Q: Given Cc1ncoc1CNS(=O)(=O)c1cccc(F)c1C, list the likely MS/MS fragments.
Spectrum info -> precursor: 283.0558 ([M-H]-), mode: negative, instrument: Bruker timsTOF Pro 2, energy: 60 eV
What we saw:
63.9636/73 [O2S-]; 77.9660/75 [NO2S-]; 78.9732/128 [HNO2S-];
79.9809/27 [H2NO2S-]; 82.0297/227 [C4H4NO-]; 89.0399/1000 [C7H5-];
109.0461/592 [C7H6F-]; 124.0563/161; 125.0392/39
